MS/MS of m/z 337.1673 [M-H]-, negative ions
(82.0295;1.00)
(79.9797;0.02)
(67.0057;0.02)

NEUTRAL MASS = 338.1743
FORMULA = C19H22N4O2
FRAGMENTS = 82.0295 C4H4NO-
GROUPS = amide, benzene ring, pyrazole
SMILES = Cc1cc(C(=O)Nc2c(C)c(C(C)(C)C)nn2-c2ccccc2)no1
INSTRUMENT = Bruker timsTOF Pro 2
COLLISION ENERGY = 40 eV
CCS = 267.1
